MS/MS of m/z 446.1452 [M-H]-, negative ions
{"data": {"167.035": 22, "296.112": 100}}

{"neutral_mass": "447.1529", "candidate_formulas": "C20H27F2NO6S (-0.5 ppm), C28H27Cl2N (+0.9 ppm), C22H25NO9 (-1.0 ppm), C21H20F3N5O3 (+1.5 ppm); 108 CHNOPSFCl formulas within 5 ppm", "formula": "C22H25NO9", "precursor_ion": "C22H24NO9-", "class": "Phenylpropanoids and polyketides > Depsides and depsidones", "smiles": "Cc1cc(OC(=O)c2c(C)c(C)c(O)c(C)c2O)cc(O)c1C(=O)NC(C(=O)O)C(C)O", "instrument": "Orbitrap ID-X", "collision_energy": "15% (normalized)"}
